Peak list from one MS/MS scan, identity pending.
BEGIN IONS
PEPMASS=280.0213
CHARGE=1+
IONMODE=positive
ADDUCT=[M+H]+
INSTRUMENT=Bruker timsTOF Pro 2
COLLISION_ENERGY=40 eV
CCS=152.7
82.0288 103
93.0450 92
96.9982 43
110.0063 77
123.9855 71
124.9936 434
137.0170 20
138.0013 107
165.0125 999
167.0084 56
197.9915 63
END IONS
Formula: C11H9N3O2S2
Smiles: Cn1c(SCc2ccon2)nc2sccc2c1=O
